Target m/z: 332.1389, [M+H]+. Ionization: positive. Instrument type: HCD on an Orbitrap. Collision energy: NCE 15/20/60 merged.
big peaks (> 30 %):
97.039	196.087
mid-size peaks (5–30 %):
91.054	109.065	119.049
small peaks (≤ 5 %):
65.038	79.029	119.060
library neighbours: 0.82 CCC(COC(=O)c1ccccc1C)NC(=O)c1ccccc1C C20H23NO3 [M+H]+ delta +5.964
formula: C20H17N3O2
fragments: 196.087 C12H10N3+; 119.049 C8H7O+; 91.054 C7H7+
smiles: Cc1cccc(C(=O)N(C(=O)c2cccc(C)c2)c2ncccn2)c1
